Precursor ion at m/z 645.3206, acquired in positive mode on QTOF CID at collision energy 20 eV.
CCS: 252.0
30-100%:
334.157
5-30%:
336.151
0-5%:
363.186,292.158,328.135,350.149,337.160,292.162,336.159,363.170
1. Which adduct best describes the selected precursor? [2M+Na]+
2. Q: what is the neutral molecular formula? C15H25N3O2S
3. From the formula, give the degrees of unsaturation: 5
